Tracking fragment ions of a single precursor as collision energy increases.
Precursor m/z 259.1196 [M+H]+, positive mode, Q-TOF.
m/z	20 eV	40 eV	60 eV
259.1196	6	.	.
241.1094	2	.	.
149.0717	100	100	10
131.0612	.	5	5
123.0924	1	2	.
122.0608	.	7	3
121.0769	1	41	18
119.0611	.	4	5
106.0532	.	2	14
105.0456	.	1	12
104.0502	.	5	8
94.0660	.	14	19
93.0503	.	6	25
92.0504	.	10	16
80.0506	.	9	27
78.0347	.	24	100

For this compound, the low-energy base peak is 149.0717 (C8H9N2O+) and the high-energy base peak is 78.0347 (C5H4N+).
1. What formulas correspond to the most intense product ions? 149.0717 C8H9N2O+, 121.0769 C7H9N2+, 106.0532 C6H6N2+, 105.0456 C6H5N2+, 92.0504 C6H6N+, 80.0506 C5H6N+, 78.0347 C5H4N+
2. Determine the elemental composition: C13H14N4O2
3. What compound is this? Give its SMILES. CN(C)c1ncccc1C(=O)Nc1ncccc1O
